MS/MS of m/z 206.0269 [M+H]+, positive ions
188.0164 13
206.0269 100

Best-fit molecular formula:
C10H7NO2S
Losses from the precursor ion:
H2O (water) to 188.0164
Structural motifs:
carboxylic acid, benzene ring, thiazole
Which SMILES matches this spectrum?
O=C(O)c1ncsc1-c1ccccc1
MS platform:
Orbitrap ID-X
Which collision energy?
NCE 20
